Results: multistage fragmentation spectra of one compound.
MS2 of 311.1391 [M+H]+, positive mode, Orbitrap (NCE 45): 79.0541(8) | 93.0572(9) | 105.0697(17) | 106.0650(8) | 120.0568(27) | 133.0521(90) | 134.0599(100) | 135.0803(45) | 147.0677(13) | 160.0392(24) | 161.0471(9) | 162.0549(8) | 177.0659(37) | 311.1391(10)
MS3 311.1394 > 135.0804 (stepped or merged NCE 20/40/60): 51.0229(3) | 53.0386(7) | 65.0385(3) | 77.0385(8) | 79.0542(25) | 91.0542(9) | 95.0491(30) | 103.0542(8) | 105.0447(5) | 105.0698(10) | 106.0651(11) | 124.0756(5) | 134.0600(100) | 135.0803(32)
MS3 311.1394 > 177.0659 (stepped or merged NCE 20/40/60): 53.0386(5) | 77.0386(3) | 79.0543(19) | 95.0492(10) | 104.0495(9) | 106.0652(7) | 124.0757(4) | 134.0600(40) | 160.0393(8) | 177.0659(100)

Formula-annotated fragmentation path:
C18H19N2O3+ -(C9H8N2O2)-> C9H11O+
C18H19N2O3+ -(C9H10O)-> C9H9N2O2+
{"formula": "C18H18N2O3", "smiles": "c12cc(C(=O)NCCc3ccc(OC)cc3)oc1ccc(C)n2"}
